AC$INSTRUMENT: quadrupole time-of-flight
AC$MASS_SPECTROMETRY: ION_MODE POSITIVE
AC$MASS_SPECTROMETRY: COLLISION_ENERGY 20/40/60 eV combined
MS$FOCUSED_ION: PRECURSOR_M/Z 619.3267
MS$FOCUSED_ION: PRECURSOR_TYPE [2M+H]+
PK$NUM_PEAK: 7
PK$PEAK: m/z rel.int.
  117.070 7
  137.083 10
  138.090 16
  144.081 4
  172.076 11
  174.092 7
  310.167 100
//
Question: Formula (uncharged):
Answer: C17H19N5O
Question: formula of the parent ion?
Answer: C34H39N10O2+
Question: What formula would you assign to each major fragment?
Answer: 310.167 C17H20N5O+; 174.092 C11H12NO+; 172.076 C11H10NO+; 144.081 C10H10N+; 137.083 C6H9N4+
Question: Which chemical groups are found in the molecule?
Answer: tertiary amine, benzene ring
Question: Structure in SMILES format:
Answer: Cc1nnc2n1CCN(Cc1coc(-c3ccc(C)cc3)n1)C2
